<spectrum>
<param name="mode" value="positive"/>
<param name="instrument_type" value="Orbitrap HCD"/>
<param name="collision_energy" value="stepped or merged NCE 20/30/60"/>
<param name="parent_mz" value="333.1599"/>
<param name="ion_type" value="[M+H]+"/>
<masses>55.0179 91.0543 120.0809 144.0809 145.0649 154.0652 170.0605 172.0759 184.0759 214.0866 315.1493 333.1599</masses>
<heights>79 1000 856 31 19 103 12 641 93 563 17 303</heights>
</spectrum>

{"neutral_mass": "332.1525", "precursor_ion": "C21H21N2O2+", "fragments": "172.0759 C11H10NO+, 120.0809 C8H10N+, 91.0543 C7H7+", "formula": "C21H20N2O2", "groups": "amide; tertiary amine; benzene ring", "smiles": "CC(=O)Nc1cccc2ccc3c(c12)CN(Cc1ccccc1)CO3"}
